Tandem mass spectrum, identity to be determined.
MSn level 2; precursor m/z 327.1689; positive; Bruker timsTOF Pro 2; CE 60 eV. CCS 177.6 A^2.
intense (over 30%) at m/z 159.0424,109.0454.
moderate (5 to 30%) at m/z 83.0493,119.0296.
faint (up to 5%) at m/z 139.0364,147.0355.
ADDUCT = [M+H]+
FORMULA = C17H21F3N2O
GROUPS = amide, tertiary amine, benzene ring, pyrrolidine, trifluoromethyl
SMILES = CC1CC1C(=O)NC1CCN(Cc2ccc(C(F)(F)F)cc2)C1
